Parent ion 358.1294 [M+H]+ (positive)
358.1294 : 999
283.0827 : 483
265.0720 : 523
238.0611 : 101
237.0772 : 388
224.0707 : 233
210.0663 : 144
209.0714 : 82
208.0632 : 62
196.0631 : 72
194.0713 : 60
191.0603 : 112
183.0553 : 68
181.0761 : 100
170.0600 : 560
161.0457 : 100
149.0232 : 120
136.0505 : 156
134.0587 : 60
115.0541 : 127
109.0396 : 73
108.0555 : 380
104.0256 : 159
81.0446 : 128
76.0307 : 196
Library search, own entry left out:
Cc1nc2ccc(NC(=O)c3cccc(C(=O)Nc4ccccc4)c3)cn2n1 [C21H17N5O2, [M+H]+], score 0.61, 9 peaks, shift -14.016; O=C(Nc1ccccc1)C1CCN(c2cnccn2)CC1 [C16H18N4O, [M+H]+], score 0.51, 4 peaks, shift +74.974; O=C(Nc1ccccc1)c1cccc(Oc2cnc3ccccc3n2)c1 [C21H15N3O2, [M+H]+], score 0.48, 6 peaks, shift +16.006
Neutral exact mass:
357.1226
What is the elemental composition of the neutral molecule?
C20H15N5O2
Fragment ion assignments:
265.0720 C14H9N4O2+, 237.0772 C13H9N4O+, 224.0707 C14H10NO2+
What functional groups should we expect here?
amide; benzene ring; pyridine
Tentative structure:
O=C(Nc1ccccc1)c1cccc(C(=O)Nc2ccc3nncn3c2)c1
Instrument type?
Orbitrap ID-X, MSn scans merged into one pseudo-MS2
CE:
stepped or merged NCE 20/40/45/60
